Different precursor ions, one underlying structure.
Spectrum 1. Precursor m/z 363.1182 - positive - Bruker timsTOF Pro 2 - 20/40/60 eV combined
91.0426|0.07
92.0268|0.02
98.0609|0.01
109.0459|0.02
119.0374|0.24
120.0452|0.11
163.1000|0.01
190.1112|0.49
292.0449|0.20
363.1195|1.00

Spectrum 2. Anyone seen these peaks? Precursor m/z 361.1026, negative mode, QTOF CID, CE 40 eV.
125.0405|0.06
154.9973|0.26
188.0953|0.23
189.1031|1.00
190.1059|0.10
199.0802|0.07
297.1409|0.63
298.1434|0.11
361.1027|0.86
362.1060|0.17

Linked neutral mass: 362.1109 from 363.1182 as [M+H]+, 362.1099 from 361.1026 as [M-H]-
1. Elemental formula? C18H19FN2O3S
2. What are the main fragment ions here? from the [M-H]- precursor, 189.1031 C11H13N2O-, 188.0953 C11H12N2O-, 154.9973 C7H4FOS-
3. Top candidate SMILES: Cc1ccc(F)cc1S(=O)(=O)Nc1ccc(C(=O)N2CCCC2)cc1
